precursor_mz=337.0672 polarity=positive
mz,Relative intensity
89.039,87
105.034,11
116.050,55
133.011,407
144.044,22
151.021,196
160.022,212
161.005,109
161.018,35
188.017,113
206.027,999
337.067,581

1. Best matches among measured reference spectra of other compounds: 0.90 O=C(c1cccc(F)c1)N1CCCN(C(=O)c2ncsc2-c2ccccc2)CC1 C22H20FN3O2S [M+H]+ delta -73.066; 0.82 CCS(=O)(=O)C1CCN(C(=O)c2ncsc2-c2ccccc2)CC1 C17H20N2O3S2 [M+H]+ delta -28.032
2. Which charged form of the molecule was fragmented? [M+H]+
3. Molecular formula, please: C15H16N2O3S2
4. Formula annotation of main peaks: 188.017 C10H6NOS+; 161.018 C8H5N2S+; 160.022 C9H6NS+
5. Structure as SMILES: CS(=O)(=O)C1CCN(C(=O)c2ncsc2-c2ccccc2)C1
6. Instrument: Orbitrap ID-X
7. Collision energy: stepped or merged NCE 15/20/60
